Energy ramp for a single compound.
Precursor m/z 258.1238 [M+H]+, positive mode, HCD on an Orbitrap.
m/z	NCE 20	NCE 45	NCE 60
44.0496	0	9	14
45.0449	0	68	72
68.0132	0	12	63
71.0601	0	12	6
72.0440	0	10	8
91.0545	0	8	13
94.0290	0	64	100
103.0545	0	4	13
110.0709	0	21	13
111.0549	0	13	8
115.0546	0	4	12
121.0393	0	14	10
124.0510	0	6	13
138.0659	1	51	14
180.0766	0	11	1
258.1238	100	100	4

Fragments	180.0766 C8H10N3O2+; 138.0659 C6H8N3O+; 124.0510 C5H6N3O+; 121.0393 C6H5N2O+; 115.0546 C9H7+; 110.0709 C5H8N3+; 103.0545 C8H7+; 91.0545 C7H7+
Formula	C14H15N3O2
Smiles	O=c1cc(N2CCOC(c3ccccc3)C2)nc[nH]1
